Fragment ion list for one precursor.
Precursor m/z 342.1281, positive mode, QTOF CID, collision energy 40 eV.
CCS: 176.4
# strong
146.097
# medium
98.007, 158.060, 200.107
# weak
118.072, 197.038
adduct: [M+H]+
neutral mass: 341.1198
precursor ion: C18H20N3O2S+
fragments: 200.107 C13H14NO+, 158.060 C10H8NO+, 146.097 C10H12N+, 98.007 C4H4NS+
formula: C18H19N3O2S
rdbe: 11
groups: amide, lactam, benzene ring, thiazole
smiles: O=C(NCc1nccs1)C1CC(=O)N(c2ccc3c(c2)CCC3)C1
name: 1-(2,3-dihydro-1H-inden-5-yl)-5-oxo-N-[(1,3-thiazol-2-yl)methyl]pyrrolidine-3-carboxamide
